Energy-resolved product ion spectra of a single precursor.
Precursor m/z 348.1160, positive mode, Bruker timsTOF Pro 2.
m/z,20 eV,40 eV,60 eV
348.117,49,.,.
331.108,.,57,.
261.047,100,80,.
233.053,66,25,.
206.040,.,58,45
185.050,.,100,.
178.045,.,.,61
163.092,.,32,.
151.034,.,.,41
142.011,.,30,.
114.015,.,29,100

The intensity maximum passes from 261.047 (C13H7F2N2O2+) at low energy to 114.015 (C5H2F2N+) at high energy.
{"adduct": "[M+H]+", "formula": "C17H15F2N3O3", "smiles": "O=C(Nc1cccc(C(=O)N2CCOCC2)c1)c1ncc(F)cc1F"}
